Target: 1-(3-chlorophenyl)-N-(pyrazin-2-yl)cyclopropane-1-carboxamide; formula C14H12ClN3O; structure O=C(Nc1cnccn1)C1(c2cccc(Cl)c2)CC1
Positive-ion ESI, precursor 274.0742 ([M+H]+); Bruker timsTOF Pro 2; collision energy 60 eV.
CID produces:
strong: 115.055 [C9H7+], 116.062 [C9H8+]
medium: 89.040 [C7H5+]
weak: 96.056 [C4H6N3+], 125.016 [C7H6Cl+], 149.016 [C9H6Cl+]
